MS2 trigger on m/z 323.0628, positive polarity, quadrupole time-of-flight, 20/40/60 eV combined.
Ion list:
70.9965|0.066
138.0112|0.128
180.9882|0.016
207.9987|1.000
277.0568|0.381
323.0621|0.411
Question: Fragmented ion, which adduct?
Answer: [M+H]+
Question: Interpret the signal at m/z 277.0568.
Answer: C14H14ClN2S+
Question: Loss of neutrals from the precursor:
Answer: CH2O2 (formic acid (or H2O + CO)) to 277.0568
Question: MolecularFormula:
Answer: C15H15ClN2O2S
Question: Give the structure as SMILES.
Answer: n1c(CN2CCCC2C(=O)O)csc1-c1ccc(Cl)cc1
